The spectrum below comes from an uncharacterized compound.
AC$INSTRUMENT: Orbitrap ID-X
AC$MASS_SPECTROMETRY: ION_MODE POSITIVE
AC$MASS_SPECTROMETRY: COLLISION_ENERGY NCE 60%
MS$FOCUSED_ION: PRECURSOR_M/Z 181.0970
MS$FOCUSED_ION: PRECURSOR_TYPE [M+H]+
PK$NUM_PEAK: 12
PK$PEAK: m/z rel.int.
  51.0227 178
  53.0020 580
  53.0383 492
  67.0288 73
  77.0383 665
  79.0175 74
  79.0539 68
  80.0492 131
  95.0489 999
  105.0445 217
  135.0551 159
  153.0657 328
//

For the [M+H]+ case the neutral comes to 181.0970 - 1.0073 = 180.0897 Da.
2 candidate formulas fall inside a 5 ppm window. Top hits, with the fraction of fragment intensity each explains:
C9H12N2O2 -0.9 ppm, 100%
C4H13ClN6 +3.9 ppm, 4%
Anyone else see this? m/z 105.0445 fits C6H5N2+ from C9H12N2O2 but nothing from C4H13ClN6.
Since C9H12N2O2 explains more fragment intensity than any rival, it was chosen (-0.9 ppm, RDBE 5).
Annotated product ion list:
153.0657 C7H9N2O2+, loss of ethylene (C2H4)
135.0551 C7H7N2O+, loss of C2H6O
105.0445 C6H5N2+, loss of C3H8O2
80.0492 C5H6N+, loss of C4H7NO2
67.0288 C3H3N2+, loss of C6H10O2
In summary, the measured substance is CCn1nc(C2CC2)cc1C(=O)O, of composition C9H12N2O2.
